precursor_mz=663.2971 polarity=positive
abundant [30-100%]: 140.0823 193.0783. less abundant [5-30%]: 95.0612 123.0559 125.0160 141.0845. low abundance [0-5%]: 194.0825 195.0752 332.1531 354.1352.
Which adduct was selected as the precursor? [2M+H]+. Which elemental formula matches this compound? C18H22ClN3O. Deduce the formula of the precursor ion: C36H45Cl2N6O2+. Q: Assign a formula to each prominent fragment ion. 193.0783 C12H14Cl+, 140.0823 C6H10N3O+, 125.0160 C7H6Cl+, 123.0559 C6H7N2O+, 95.0612 C5H7N2+. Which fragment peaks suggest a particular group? 125.0160 = chlorobenzyl. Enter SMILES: Cc1cc(CC(=O)NC2(c3ccc(Cl)cc3)CCCCC2)n[nH]1. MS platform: Bruker timsTOF Pro 2. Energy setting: 40 eV. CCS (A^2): 247.8.
